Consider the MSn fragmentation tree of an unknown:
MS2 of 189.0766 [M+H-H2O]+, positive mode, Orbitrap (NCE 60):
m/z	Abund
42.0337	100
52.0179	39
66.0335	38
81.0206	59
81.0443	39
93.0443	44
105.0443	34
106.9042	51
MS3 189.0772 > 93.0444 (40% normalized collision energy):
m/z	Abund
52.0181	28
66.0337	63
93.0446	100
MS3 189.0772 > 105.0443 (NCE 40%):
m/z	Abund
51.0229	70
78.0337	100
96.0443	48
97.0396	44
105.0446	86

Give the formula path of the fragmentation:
C9H9N4O+ -(C4H4N2O)-> C5H5N2+
C9H9N4O+ -(C3H4N2O)-> C6H5N2+
Which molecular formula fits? C9H10N4O2. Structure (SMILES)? Cc1nn(C)c(-n2cccn2)c1C(=O)O.
